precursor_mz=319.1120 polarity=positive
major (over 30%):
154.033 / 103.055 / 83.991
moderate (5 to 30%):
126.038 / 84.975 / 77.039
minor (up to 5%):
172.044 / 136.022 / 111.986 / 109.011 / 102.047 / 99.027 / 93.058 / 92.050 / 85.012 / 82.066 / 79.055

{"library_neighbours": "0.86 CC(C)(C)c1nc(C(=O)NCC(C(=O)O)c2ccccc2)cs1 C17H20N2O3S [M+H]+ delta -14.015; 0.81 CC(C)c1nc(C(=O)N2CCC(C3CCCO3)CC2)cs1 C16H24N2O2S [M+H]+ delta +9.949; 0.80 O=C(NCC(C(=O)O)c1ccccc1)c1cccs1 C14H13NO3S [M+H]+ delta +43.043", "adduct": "[M+H]+", "formula": "C16H18N2O3S", "precursor_ion": "C16H19N2O3S+", "fragments": "154.033 C7H8NOS+, 136.022 C7H6NS+, 126.038 C6H8NS+, 103.055 C8H7+, 83.991 C3H2NS+, 77.039 C6H5+", "smiles": "CC(C)c1nc(C(=O)NCC(C(=O)O)c2ccccc2)cs1", "name": "2-phenyl-3-{[2-(propan-2-yl)-1,3-thiazol-4-yl]formamido}propanoic acid", "instrument": "Bruker timsTOF Pro 2", "collision_energy": "60 eV", "ccs": "173.6"}
